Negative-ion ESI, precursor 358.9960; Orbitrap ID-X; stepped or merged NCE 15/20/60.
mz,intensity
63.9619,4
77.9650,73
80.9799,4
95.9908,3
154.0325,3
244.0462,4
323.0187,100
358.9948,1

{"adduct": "[M+Cl]-", "formula": "C10H16N2O4S3", "fragments": "323.0187 C10H15N2O4S3-; 244.0462 C10H14NO2S2-; 80.9799 C4HS-; 77.9650 NO2S-; 63.9619 O2S-", "neutral_losses": "ClH (hydrogen chloride) to 323.0187", "groups": "sulfone; secondary amine; sulfonamide; thiophene", "smiles": "CCNC1CC(C)S(=O)(=O)c2sc(S(N)(=O)=O)cc21", "name": "dorzolamide"}
